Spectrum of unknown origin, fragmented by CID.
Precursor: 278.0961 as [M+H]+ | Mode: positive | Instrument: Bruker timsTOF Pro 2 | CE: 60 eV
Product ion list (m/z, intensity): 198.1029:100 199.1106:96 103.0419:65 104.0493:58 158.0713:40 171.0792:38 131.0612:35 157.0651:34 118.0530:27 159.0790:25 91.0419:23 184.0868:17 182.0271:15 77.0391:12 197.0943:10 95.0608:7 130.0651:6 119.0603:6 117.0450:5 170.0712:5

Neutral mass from [M+H]+: 278.0961 - 1.0073 = 277.0888 Da.
32 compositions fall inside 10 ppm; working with C13H15N3O2S (+1.2 ppm; RDBE 8).
Fragments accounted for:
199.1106 C12H13N3+, loss of CH3O2S
198.1029 C12H12N3+, loss of CH4O2S
197.0943 C12H11N3+, loss of CH5O2S
184.0868 C11H10N3+, loss of C2H6O2S
170.0712 C10H8N3+, loss of C3H8O2S
158.0713 C9H8N3+, loss of C4H8O2S
77.0391 C6H5+, loss of C7H11N3O2S; phenyl
Suggested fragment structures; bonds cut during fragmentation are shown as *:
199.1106 *c1cccc(-c2nnc3n2CCCC3)c1
198.1029 *c1cccc(-c2nnc3n2CCCC3)c1
197.0943 *c1cccc(-c2nnc3n2CCCC3)c1
77.0391 *c1cccc(*)c1
Verdict: CS(=O)(=O)c1cccc(-c2nnc3n2CCCC3)c1 (formula C13H15N3O2S).
